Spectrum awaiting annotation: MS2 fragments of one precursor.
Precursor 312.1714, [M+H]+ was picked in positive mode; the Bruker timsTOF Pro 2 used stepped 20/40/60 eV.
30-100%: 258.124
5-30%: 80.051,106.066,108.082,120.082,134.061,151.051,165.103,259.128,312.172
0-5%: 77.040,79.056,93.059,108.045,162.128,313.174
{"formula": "C18H21N3O2", "smiles": "O=C(NCc1ccnc(OCC2CC2)c1)c1cccn1C1CC1", "name": "1-cyclopropyl-N-{[2-(cyclopropylmethoxy)pyridin-4-yl]methyl}-1H-pyrrole-2-carboxamide"}
